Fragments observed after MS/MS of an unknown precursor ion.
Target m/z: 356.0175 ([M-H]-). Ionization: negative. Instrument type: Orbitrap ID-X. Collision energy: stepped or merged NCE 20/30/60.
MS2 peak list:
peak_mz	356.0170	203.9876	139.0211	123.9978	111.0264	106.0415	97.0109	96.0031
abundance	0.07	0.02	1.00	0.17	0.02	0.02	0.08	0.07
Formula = C15H16ClNO3S2
Groups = ketone; sulfonamide; benzene ring; thiophene; aryl chloride
Smiles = CC(=O)c1ccc(CCNS(=O)(=O)c2cccc(Cl)c2C)s1
Name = N-(2-(5-acetylthiophen-2-yl)ethyl)-3-chloro-2-methylbenzenesulfonamide
